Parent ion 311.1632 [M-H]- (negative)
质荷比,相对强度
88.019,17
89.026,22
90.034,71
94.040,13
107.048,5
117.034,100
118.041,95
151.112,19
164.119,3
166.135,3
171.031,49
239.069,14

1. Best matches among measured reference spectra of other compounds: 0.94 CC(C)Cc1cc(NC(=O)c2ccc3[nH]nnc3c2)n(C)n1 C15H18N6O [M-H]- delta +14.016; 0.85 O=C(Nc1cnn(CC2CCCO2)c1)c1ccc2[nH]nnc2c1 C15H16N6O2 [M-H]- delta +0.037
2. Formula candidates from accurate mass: C8H22ClFN10 (+1.1 ppm), C16H20N6O (+2.0 ppm), C14H25N4O2P (-3.3 ppm), C12H26ClFN4O2 (-7.5 ppm); 31 CHNOPSFCl formulas within 10 ppm
3. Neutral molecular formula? C16H20N6O
4. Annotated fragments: 239.069 C11H7N6O-; 166.135 C9H16N3-; 118.041 C6H4N3-; 94.040 C4H4N3-
5. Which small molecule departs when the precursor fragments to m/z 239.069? C5H12
6. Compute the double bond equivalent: 10
7. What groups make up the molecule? amide; benzene ring; pyrazole
8. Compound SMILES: Cn1nc(CC(C)(C)C)cc1NC(=O)c1ccc2[nH]nnc2c1
9. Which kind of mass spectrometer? Bruker timsTOF Pro 2
10. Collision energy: 60 eV
11. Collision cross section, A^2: 189.3
